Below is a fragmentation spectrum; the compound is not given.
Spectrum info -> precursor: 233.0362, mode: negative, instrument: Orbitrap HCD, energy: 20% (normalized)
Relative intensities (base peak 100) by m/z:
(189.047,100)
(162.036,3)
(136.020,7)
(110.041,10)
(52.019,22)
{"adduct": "[M-H]-", "formula": "C11H7FN2O3", "smiles": "O=C(O)c1ccc(=O)n(-c2ccc(F)cc2)n1", "name": "1-(4-fluorophenyl)-6-oxo-1,6-dihydropyridazine-3-carboxylic acid"}
